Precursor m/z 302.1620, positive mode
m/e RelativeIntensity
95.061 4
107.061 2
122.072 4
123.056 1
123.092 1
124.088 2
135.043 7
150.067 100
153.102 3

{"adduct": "[M+H]+", "formula": "C15H19N5O2", "precursor_ion": "C15H20N5O2+", "fragments": "153.102 C8H13N2O+; 150.067 C7H8N3O+; 122.072 C6H8N3+; 95.061 C5H7N2+", "smiles": "CCc1ncc(NC(=O)C2CCOC2c2cnn(C)c2)cn1", "instrument": "Bruker timsTOF Pro 2", "collision_energy": "40 eV", "ccs": "176.8"}
